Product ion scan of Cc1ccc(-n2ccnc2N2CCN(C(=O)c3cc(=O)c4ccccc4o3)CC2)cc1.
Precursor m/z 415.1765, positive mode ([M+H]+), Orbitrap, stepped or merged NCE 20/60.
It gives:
- +++ 30-100%: 415.176 [C24H23N4O3+]
- ++ 5-30%: 117.057 132.081 186.103 [C11H12N3+] 200.118 [C12H14N3+]
- + 0-5%: 89.038 [C7H5+] 173.095 [C10H11N3+] 174.103 [C10H12N3+] 184.087 [C11H10N3+] 198.102 [C12H12N3+] 216.066 [C12H10NO3+] 225.079 277.145
